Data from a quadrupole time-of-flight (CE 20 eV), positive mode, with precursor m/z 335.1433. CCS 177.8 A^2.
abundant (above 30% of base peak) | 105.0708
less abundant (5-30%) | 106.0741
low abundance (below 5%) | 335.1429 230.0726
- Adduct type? [M+H]+
- Formula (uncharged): C17H22N2O3S
- IHD? 8
- Annotated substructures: amide, benzene ring
- Candidate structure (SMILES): C(C(=O)Nc1cc(C(C)(C)C)no1)S(=O)Cc1ccc(C)cc1
- What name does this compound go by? N-(3-tert-butyl-1,2-oxazol-5-yl)-2-[(4-methylphenyl)methanesulfinyl]acetamide
